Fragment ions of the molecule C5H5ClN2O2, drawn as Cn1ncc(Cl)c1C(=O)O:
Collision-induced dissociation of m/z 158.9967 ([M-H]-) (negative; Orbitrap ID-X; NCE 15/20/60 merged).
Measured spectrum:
w [<5%] | 158.9959
m [5-30%] | 72.9720 52.0188
s [>30%] | 115.0063 87.9954
